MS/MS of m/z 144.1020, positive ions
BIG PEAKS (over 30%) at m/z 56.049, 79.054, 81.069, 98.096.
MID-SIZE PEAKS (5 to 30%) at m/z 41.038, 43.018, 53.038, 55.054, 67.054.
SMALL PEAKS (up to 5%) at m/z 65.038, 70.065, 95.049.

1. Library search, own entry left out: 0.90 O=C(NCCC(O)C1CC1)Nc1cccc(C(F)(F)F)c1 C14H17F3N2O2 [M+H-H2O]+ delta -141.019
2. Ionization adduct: [M+H]+
3. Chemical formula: C7H13NO2
4. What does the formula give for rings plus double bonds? 2
5. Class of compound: Organic acids and derivatives > Carboxylic acids and derivatives
6. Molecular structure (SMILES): NC1(C(=O)O)CCCCC1
7. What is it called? 1-Aminocyclohexanecarboxylic acid
8. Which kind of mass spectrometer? Orbitrap ID-X
9. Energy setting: 60% (normalized)
